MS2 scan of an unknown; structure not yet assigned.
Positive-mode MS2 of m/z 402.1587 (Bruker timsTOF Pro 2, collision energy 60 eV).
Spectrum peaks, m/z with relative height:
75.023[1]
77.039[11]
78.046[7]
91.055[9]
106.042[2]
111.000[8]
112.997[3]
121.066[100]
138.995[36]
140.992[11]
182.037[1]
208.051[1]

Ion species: [M+H]+. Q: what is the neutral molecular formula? C21H24ClN3O3. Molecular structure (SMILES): c1(CNC(=O)CN2CCN(C(=O)c3ccccc3Cl)CC2)ccc(OC)cc1.
